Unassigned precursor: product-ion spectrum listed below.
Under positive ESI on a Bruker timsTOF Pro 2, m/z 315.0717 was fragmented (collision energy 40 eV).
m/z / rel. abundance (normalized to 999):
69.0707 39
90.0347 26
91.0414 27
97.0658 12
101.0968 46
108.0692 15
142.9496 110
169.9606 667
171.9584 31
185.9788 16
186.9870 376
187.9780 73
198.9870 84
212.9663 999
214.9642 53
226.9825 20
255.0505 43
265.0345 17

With [M+H]+ as the ion type, we get M = 315.0717 - 1.0073 = 314.0644.
The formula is C13H19BrN2O2 (+4.6 ppm, RDBE 5).
Fragment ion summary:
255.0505 C11H16BrN2+, loss of C2H4O2
212.9663 C7H6BrN2O+, loss of C6H14O
198.9870 C7H8BrN2+, loss of C6H12O2
186.9870 C6H8BrN2+, loss of C7H12O2
169.9606 C6H5BrN+, loss of C7H15NO2
101.0968 C6H13O+, loss of C7H7BrN2O
69.0707 C5H9+, loss of C8H11BrN2O2
These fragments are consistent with N-(5-bromo-6-methylpyridin-2-yl)-2-methoxy-3-methylpentanamide, C13H19BrN2O2 (CCC(C)C(OC)C(=O)Nc1ccc(Br)c(C)n1).
Stereoisomers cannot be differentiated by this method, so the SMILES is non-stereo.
